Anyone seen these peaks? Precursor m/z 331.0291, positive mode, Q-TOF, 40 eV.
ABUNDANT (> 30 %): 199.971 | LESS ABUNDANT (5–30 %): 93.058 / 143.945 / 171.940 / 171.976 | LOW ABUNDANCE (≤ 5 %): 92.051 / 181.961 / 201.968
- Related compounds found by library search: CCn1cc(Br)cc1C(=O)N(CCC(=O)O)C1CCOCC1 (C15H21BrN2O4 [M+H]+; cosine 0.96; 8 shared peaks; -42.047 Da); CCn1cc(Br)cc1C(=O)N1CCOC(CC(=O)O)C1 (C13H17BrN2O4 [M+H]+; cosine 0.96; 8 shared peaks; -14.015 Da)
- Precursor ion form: [M+H]+
- Based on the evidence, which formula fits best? C12H15BrN2O4
- Label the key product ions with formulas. 199.971 C7H7BrNO+; 171.976 C6H7BrN+; 171.940 C5H3BrNO+; 143.945 C4H3BrN+; 93.058 C6H7N+
- Rings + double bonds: 6
- Which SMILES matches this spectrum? c1c(Br)cn(CC)c1C(=O)N1CCOCC1C(=O)O
